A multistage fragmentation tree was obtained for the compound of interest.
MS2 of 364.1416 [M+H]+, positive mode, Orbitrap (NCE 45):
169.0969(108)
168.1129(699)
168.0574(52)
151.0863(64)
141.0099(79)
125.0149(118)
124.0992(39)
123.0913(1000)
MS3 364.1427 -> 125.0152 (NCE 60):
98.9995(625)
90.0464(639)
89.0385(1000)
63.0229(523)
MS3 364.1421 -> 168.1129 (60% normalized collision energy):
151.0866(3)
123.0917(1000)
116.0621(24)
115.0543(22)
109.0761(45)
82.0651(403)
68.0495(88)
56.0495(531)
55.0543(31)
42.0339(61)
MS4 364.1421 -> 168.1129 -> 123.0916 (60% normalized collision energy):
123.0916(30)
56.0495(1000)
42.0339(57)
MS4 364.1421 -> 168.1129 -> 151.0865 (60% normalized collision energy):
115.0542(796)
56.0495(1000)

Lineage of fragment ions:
C18H23ClN3O3+ -(C11H17N3O3)-> C7H6Cl+
C18H23ClN3O3+ -(C10H9ClO2)-> C8H14N3O+ -(CH3NO)-> C7H11N2+
C18H23ClN3O3+ -(C10H9ClO2)-> C8H14N3O+ -(H3N)-> C8H11N2O+
FORMULA: C18H22ClN3O3
SMILES: CCC(NC(=O)Cc1c(C)nn(C)c1C)(C(=O)O)c1ccc(Cl)cc1
